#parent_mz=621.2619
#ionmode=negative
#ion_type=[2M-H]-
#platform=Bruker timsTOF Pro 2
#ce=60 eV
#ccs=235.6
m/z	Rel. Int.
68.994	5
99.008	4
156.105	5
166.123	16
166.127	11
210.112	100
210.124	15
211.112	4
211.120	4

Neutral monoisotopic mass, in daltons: 311.1344. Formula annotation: C13H20F3NO4. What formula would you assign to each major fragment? 210.112 C11H16NO3-, 166.123 C10H16NO-, 68.994 CF3-. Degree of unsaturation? 3. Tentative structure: O=C(O)CCC1CCCCN1C(=O)CCOCC(F)(F)F.
